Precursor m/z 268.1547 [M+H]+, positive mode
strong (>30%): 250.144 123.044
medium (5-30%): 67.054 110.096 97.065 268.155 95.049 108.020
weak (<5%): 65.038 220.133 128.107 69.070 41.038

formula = C14H21NO4
precursor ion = C14H22NO4+
groups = amide; alcohol; furan
smiles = CCc1occc1C(=O)N(C)CC1(O)CCOCC1
instrument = Orbitrap ID-X
collision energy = NCE 15/20/60 merged
